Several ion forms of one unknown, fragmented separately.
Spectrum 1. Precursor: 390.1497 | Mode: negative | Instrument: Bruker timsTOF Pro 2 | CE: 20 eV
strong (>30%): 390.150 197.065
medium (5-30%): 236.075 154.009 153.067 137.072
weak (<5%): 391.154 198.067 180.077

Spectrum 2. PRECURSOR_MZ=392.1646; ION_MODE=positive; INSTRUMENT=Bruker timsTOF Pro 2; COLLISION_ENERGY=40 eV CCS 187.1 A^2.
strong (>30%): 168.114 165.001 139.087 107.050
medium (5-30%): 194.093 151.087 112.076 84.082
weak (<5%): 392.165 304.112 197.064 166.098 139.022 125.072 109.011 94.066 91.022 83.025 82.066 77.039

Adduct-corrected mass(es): 391.1570 from 390.1497 as [M-H]-, 391.1573 from 392.1646 as [M+H]+.
1. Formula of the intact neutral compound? C19H25N3O4S
2. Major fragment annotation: from the [M+H]+ precursor, 168.114 C8H14N3O+; 165.001 C8H5O2S+; 151.087 C8H11N2O+; 139.087 C7H11N2O+; 107.050 C7H7O+
3. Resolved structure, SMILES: Cc1noc(C2CCCN(C(=O)Cc3ccc(S(=O)(=O)C(C)C)cc3)C2)n1
